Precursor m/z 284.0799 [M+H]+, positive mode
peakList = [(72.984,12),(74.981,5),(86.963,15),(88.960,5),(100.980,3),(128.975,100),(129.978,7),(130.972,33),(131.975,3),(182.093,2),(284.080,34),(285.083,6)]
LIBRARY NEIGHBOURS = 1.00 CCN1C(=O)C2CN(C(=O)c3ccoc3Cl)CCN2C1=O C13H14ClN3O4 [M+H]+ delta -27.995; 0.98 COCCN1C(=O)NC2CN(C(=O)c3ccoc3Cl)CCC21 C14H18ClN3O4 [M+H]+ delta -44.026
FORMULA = C12H14ClN3O3
FRAGMENTS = 128.975 C5H2ClO2+, 100.980 C4H2ClO+, 72.984 C3H2Cl+
GROUPS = amide; urea; piperidine; furan; aryl chloride
SMILES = CN1C(=O)NC2CN(C(=O)c3ccoc3Cl)CCC21
INSTRUMENT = Bruker timsTOF Pro 2
COLLISION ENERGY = 20/40/60 eV combined
CCS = 155.8
